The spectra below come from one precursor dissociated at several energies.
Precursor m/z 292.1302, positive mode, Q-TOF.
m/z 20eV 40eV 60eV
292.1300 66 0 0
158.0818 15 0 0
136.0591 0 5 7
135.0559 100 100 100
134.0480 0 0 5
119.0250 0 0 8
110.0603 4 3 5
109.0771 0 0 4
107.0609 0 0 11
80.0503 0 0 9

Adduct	[M+H]+
Fragments	158.0818 C7H12NO3+, 135.0559 C7H7N2O+, 107.0609 C6H7N2+
Formula	C14H17N3O4
Smiles	Cc1cnccc1NC(=O)N1CC2COCC2(C(=O)O)C1
